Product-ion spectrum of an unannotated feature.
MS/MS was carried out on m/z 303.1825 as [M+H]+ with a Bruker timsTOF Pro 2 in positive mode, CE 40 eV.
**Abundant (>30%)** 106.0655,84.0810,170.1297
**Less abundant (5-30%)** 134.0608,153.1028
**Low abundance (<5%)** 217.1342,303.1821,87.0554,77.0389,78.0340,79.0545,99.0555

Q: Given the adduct [M+H]+, what is the neutral mass? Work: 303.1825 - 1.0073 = 302.1752 Da.
Note: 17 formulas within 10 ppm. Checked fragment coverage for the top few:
C13H23FN4O3 -0.6 ppm, 92%
C16H22N4O2 +3.1 ppm, 100%
C11H23ClN8 +6.0 ppm, 77%
C13H26N4O2S -8.0 ppm, 92%
C9H19FN10O +8.2 ppm, 100%
Coverage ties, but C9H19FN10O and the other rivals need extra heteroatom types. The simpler C16H22N4O2 is right (+3.1 ppm; RDBE 8).
Product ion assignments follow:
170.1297 C8H16N3O+, loss of C8H7NO
153.1028 C8H13N2O+, loss of C8H10N2O
134.0608 C8H8NO+, loss of C8H15N3O
106.0655 C7H8N+, loss of C9H15N3O2
84.0810 C5H10N+, loss of C11H13N3O2; tetrahydropyridinium (piperidine type)
Verdict: O=C(CCc1ccncc1)N1CCCC(N2CCNC2=O)C1 (formula C16H22N4O2).
